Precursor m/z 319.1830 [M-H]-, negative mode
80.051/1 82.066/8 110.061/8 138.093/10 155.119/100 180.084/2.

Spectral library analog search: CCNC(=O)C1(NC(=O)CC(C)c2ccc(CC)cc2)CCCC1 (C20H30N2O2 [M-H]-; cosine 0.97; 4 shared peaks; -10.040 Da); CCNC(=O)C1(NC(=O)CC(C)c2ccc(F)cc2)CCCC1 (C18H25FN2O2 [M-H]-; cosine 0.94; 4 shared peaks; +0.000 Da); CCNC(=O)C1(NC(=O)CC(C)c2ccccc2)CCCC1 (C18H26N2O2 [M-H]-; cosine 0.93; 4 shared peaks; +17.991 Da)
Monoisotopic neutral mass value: 320.1900
Formulas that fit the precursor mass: C18H25FN2O2 (+0.8 ppm), C13H28N4O3S (+6.4 ppm), C15H29FN2O2S (-9.7 ppm); 18 CHNOPSFCl formulas within 10 ppm
What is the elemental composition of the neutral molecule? C18H25FN2O2
Which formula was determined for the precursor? C18H24FN2O2-
Identify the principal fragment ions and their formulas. 155.119 C8H15N2O-, 138.093 C8H12NO-, 110.061 C6H8NO-, 82.066 C5H8N-
SMILES: CC(CC(=O)NC1(C(=O)NCC)CCCC1)c1cccc(F)c1
Which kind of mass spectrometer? Bruker timsTOF Pro 2
Which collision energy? 40 eV
Collision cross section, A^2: 180.4
